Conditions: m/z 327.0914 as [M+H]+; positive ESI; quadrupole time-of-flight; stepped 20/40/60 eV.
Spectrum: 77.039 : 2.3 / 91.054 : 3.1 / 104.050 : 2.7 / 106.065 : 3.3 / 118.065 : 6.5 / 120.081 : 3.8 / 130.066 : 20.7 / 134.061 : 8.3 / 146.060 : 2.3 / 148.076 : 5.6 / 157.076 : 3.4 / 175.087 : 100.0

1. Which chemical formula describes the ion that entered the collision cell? C16H15N4O2S+
2. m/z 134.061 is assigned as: C8H8NO+
3. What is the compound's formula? C16H14N4O2S
4. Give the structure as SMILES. O=C1NCCN(Cc2nc(-c3cccs3)no2)c2ccccc21
